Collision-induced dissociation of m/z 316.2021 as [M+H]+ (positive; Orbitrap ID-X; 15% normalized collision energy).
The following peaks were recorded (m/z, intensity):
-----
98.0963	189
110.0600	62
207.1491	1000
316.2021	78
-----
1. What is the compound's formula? C18H25N3O2
2. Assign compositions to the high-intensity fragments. 207.1491 C12H19N2O+; 110.0600 C6H8NO+; 98.0963 C6H12N+
3. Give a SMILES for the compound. Cc1cccnc1OCC1CCN(Cc2c(C)noc2C)CC1
4. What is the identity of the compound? 2-({1-[(3,5-dimethyl-1,2-oxazol-4-yl)methyl]piperidin-4-yl}methoxy)-3-methylpyridine
